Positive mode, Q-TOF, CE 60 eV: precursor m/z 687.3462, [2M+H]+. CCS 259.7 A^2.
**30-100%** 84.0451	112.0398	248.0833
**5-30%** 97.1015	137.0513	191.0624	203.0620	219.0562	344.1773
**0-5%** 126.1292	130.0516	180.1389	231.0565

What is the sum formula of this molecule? C19H22FN3O2. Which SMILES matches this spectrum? O=C1CC(c2nc(-c3ccc(F)cc3)no2)CN1C1CCCCCC1.
